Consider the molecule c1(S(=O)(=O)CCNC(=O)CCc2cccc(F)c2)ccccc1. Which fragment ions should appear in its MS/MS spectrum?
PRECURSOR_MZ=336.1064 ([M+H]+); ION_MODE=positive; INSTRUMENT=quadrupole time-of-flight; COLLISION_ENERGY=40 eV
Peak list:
TALL [>30%]:
103.055, 123.061, 141.001, 186.059
MEDIUM [5-30%]:
77.039, 109.045, 169.033
SHORT [<5%]:
157.033, 188.055, 194.098
CCS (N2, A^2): 171.7
